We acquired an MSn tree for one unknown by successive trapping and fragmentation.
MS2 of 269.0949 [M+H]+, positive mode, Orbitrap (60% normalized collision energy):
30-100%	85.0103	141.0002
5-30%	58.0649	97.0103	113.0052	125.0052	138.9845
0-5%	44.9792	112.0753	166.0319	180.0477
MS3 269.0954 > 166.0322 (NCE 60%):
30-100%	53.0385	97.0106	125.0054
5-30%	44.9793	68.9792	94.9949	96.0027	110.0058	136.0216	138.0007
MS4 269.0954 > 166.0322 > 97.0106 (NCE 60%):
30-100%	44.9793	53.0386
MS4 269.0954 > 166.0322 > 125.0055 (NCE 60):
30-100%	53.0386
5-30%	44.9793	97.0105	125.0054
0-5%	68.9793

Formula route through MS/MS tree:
C12H17N2O3S+ -(C4H9NO2)-> C8H8NOS+ -(C3H3NO)-> C5H5S+
C12H17N2O3S+ -(C4H9NO2)-> C8H8NOS+ -(C2H3N)-> C6H5OS+
Q: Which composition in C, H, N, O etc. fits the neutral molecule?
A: C12H16N2O3S
Q: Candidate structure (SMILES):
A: CC1(C)C(=O)NCCN1Cc1ccsc1C(=O)O
Q: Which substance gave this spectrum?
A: 3-[(2,2-dimethyl-3-oxopiperazin-1-yl)methyl]thiophene-2-carboxylic acid
